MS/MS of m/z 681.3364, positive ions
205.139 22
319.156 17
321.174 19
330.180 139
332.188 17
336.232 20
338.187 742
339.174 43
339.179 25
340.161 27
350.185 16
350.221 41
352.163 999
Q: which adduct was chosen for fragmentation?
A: [2M+Na]+
Q: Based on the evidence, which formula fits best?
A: C18H23N3O3
Q: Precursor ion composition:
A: C36H46N6NaO6+
Q: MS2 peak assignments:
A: 352.163 C18H23N3NaO3+
Q: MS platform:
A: Bruker timsTOF Pro 2
Q: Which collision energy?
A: 20/40/60 eV combined
Q: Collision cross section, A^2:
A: 247.2
